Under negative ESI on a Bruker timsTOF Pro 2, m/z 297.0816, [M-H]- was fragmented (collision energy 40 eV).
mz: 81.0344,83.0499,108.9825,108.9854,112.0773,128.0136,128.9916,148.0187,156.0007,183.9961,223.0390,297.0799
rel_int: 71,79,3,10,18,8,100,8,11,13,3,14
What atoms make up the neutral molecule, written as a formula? C14H16ClFN2O2. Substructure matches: amide, lactam, benzene ring, aryl fluoride, aryl chloride. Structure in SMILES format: CN1C(=O)CCCC1C(=O)NCc1ccc(Cl)c(F)c1.
